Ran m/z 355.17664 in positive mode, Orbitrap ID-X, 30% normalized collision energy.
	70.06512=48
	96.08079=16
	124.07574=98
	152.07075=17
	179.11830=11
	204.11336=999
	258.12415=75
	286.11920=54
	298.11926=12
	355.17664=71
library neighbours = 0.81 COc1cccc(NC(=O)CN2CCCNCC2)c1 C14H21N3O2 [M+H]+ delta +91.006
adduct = [M+H]+
neutral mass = 354.1692
formula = C19H22N4O3
fragments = 286.11920 C15H16N3O3+; 258.12415 C14H16N3O2+; 204.11336 C11H14N3O+; 124.07574 C7H10NO+; 70.06512 C4H8N+
groups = lactam, pyridine
smiles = CC1CCCc2cc(-c3noc(C4CC(=O)N(C5CC5)C4)n3)c(=O)[nH]c21
